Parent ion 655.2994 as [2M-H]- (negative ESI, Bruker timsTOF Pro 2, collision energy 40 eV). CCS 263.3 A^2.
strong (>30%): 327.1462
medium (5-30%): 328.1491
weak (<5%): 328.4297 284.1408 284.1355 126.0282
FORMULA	C17H20N4O3
PRECURSOR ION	C34H39N8O6-
FRAGMENTS	327.1462 C17H19N4O3-
NAME	5-amino-N-(3-cyclohexylphenyl)-2,6-dioxo-1,2,3,6-tetrahydropyrimidine-4-carboxamide
SMILES	Nc1c(C(=O)Nc2cccc(C3CCCCC3)c2)[nH]c(=O)[nH]c1=O
